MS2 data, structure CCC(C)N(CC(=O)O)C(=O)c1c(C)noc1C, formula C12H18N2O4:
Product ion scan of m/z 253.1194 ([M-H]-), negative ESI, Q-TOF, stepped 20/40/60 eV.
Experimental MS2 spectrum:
82.0291 41 C4H4NO-
94.0290 89 C5H4NO-
95.0369 71
96.0446 176 C5H6NO-
122.0242 80 C6H4NO2-
123.0319 57 C6H5NO2-
124.1129 44
136.0404 115 C7H6NO2-
137.0469 205 C7H7NO2-
140.1080 120
152.0593 257 C7H8N2O2-
152.1078 97
153.0665 137 C7H9N2O2-
162.0801 33 C9H10N2O-
163.0875 38 C9H11N2O-
168.1031 77
191.1190 208 C11H15N2O-
194.1060 134 C10H14N2O2-
209.1294 999 C11H17N2O2-
253.1189 329 C12H17N2O4-
CCS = 158.0
